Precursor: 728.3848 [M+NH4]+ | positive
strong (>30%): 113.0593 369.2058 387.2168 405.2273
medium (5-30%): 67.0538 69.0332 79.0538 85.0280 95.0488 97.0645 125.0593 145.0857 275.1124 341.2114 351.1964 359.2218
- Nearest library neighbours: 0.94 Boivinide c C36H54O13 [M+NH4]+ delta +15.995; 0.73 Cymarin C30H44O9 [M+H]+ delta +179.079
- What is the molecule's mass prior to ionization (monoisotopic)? 710.3514
- Formula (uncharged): C36H54O14
- Which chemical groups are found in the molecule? lactone, aldehyde, alcohol, methoxy, glycoside, steroid-type tetracycle
- Proposed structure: COC1CC(OC2CCC3(C=O)C4CCC5(C)C(C6=CC(=O)OC6)CCC5(O)C4CCC3(O)C2)OC(C)C1OC1OC(CO)C(O)C(O)C1O
- Known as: Strophanthin K
- Where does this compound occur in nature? Strophanthus kombe, Adonis tianschanica, Adonis mongolica
- Instrument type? Orbitrap ID-X
- Collision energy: NCE 15/20/60 merged
